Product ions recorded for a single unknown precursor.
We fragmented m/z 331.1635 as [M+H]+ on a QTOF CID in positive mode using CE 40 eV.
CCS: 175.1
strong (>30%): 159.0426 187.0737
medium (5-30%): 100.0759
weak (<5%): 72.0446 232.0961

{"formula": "C16H21F3N2O2", "smiles": "CN(C)C(=O)CCNC(=O)C(C)(C)c1cccc(C(F)(F)F)c1", "name": "N-[2-(dimethylcarbamoyl)ethyl]-2-methyl-2-[3-(trifluoromethyl)phenyl]propanamide"}
